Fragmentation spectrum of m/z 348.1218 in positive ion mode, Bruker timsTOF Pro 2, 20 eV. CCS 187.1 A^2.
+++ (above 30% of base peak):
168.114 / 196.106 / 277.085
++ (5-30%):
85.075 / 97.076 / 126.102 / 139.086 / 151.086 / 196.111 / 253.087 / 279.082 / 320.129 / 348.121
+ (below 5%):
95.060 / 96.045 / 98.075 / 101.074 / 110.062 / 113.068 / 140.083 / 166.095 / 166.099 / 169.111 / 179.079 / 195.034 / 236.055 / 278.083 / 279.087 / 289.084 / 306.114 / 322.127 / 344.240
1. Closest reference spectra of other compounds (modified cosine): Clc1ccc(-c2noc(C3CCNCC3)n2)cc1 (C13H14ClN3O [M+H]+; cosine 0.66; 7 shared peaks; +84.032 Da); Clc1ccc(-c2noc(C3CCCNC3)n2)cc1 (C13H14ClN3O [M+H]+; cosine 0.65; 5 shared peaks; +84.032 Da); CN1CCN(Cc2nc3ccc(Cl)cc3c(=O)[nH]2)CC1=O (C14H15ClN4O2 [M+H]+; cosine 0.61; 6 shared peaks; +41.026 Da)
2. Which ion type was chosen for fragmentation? [M+H]+
3. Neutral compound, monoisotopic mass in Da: 347.1149
4. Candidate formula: C16H18ClN5O2
5. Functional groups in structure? lactam; secondary amine; tertiary amine; benzene ring; aryl chloride
6. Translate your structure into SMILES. O=C1CC2(CNC2)N(Cc2nc(-c3cccc(Cl)c3)no2)CCN1
7. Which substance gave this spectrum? 5-{[3-(3-chlorophenyl)-1,2,4-oxadiazol-5-yl]methyl}-2,5,8-triazaspiro[3.6]decan-9-one
